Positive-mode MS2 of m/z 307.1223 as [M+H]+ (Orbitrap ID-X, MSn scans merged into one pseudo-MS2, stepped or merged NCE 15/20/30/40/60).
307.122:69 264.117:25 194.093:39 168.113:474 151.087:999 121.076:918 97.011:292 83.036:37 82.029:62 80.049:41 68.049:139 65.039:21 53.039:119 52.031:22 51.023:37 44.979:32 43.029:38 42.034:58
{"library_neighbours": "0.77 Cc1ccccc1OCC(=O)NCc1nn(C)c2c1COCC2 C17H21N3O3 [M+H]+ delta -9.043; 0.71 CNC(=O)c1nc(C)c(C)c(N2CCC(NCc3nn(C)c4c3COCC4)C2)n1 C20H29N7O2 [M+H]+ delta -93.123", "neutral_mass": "306.1150", "formula": "C14H18N4O2S", "fragments": "194.093 C9H12N3O2+; 168.113 C8H14N3O+; 151.087 C8H11N2O+; 121.076 C7H9N2+; 97.011 C5H5S+; 43.029 CH3N2+; 42.034 C2H4N+", "smiles": "C1OCCc2c1c(CNC(=O)NCc1cccs1)nn2C"}
